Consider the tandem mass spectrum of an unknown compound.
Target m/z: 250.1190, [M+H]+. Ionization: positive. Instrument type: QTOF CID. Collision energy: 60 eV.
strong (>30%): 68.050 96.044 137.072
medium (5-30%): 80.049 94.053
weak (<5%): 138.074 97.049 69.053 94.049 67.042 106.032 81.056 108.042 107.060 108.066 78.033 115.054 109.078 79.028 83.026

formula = C12H15N3O3
rdbe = 7
groups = lactone; methoxy; tertiary amine; pyrimidine
smiles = COc1ncnc2c1CN(C1CCOC1=O)CC2
